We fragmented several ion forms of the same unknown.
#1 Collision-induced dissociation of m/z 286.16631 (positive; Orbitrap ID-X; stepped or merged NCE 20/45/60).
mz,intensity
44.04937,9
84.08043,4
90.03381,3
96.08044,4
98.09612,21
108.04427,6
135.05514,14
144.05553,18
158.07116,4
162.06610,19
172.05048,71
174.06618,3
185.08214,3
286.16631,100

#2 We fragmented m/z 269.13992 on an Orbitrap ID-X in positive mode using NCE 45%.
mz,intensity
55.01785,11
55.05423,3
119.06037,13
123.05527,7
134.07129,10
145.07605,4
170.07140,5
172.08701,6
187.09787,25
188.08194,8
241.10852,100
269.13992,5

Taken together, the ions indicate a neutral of 268.1325 from 286.16631 as [M+NH4]+; 268.1326 from 269.13992 as [M+H]+.
Formula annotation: C15H16N4O
Assign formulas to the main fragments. from the [M+H]+ precursor, 241.10852 C13H13N4O+; 187.09787 C10H11N4+; 145.07605 C9H9N2+; 123.05527 C6H7N2O+; 119.06037 C7H7N2+
Identify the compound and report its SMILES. c1ccc2c(c1)ncn2CCc1noc(C2CCC2)n1
